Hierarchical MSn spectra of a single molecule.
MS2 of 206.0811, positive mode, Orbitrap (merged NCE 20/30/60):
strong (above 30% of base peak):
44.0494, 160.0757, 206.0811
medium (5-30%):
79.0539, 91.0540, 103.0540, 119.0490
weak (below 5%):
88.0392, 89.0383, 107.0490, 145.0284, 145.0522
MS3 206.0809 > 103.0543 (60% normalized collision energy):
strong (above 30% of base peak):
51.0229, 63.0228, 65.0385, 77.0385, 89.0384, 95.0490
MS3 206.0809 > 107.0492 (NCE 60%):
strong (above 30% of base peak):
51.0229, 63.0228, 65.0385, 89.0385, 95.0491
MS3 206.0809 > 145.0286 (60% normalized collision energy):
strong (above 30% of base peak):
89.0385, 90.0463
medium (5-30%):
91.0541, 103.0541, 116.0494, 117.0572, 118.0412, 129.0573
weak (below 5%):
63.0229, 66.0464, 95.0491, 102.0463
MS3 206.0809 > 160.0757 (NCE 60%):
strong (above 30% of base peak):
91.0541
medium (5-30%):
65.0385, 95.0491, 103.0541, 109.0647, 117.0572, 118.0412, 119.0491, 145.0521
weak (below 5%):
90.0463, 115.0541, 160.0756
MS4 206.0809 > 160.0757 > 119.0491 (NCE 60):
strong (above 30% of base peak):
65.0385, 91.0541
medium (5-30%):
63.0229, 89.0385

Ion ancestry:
C11H12NO3+ -(C3H5NO3)-> C8H7+
C11H12NO3+ -(C4H5NO2)-> C7H7O+
C11H12NO3+ -(C2H7NO)-> C9H5O2+
C11H12NO3+ -(CH2O2)-> C10H10NO+ -(C2H3N)-> C8H7O+
The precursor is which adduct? [M+H]+
Molecular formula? C11H11NO3
Please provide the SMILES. CN1CC(C(=O)O)c2ccccc2C1=O
